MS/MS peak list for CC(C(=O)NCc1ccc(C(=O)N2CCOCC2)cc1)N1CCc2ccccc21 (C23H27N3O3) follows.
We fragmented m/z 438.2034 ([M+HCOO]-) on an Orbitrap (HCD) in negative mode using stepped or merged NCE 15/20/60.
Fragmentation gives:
w (0-5%) | 41.9980 [CNO-] 121.0288
m (5-30%) | 116.0500 [C8H6N-] 118.0657 [C8H8N-] 392.1978 [C23H26N3O3-]
s (30-100%) | 44.9977
